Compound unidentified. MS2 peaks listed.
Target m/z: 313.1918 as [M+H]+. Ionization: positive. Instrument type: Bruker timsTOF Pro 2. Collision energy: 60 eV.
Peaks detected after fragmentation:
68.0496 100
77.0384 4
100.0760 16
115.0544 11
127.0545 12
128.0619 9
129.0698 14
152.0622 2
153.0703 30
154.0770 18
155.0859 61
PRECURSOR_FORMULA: C19H25N2O2+. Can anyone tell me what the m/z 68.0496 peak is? C4H6N+. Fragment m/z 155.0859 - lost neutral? C7H14N2O2. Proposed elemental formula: C19H24N2O2. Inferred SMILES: N(C)(CCc1cccc2ccccc12)C(=O)C1CC(OC)CN1.
